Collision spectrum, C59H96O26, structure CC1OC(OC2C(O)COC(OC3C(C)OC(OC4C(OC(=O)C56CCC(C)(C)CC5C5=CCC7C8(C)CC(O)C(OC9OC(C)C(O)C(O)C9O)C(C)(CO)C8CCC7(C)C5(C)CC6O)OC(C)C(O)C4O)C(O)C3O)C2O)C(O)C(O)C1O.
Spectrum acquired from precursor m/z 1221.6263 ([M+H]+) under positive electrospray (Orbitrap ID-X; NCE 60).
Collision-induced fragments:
71.0488 -> 44, 83.0488 -> 100, 85.0280 -> 91, 95.0852 -> 36, 105.0698 -> 31, 109.1006 -> 31, 111.0438 -> 57, 119.0853 -> 52, 145.1011 -> 46, 187.1481 -> 33
